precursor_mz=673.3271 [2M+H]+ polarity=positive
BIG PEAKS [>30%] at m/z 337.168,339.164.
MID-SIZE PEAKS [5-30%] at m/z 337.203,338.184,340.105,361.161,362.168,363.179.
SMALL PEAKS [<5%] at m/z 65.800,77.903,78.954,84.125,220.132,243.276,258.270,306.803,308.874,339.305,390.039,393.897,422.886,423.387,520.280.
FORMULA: C18H25ClN2O2
FRAGMENTS: 337.168 C18H26ClN2O2+
GROUPS: amide, secondary amine, benzene ring, pyrrolidine, aryl chloride
SMILES: C(=O)(N1CCC(CNC)C1)C1(c2ccccc2Cl)CCOCC1
INSTRUMENT: Bruker timsTOF Pro 2
COLLISION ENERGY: 40 eV
CCS: 254.9
